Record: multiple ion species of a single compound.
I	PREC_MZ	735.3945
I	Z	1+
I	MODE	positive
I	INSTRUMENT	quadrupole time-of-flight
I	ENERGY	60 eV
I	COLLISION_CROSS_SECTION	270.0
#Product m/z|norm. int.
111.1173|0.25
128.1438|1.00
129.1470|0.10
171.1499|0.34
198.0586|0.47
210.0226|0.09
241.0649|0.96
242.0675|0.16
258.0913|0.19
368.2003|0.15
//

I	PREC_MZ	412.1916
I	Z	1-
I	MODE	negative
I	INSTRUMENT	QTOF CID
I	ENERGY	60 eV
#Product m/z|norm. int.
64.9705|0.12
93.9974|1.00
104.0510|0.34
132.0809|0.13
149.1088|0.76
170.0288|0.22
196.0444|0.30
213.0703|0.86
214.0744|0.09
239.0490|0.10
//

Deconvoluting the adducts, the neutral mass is 367.1936 from 735.3945 as [2M+H]+, 367.1934 from 412.1916 as [M+HCOO]-.
1. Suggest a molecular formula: C18H29N3O3S
2. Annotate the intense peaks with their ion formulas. from the [M+HCOO]- precursor, 213.0703 C9H13N2O2S-, 196.0444 C9H10NO2S-, 170.0288 C7H8NO2S-, 149.1088 C9H13N2-, 93.9974 CH4NO2S-
3. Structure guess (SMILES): CNS(=O)(=O)c1cccc(C(C)NC(=O)NC2CCC(C)(C)CC2)c1
